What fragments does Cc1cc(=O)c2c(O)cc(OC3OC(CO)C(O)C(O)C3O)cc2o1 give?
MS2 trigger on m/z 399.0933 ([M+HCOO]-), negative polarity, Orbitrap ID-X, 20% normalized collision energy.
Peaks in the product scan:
strong (>30%): 191.035 [C10H7O4-]
medium (5-30%): 44.998 [CHO2-] 353.086
